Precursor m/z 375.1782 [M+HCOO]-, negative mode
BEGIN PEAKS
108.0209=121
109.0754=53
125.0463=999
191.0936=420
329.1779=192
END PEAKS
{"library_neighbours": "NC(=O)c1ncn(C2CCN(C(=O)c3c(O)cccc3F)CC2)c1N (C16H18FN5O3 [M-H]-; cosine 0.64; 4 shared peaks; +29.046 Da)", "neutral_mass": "330.1804", "formula": "C16H22N6O2", "fragments": "191.0936 C9H11N4O-; 125.0463 C4H5N4O-; 109.0754 C6H9N2-; 108.0209 C4H2N3O-", "groups": "amide; piperidine; imidazole", "smiles": "Cc1ccc(C(=O)N2CCC(n3cnc(C(N)=O)c3N)CC2)n1C", "instrument": "Bruker timsTOF Pro 2", "collision_energy": "20/40/60 eV combined", "ccs": "195.7"}
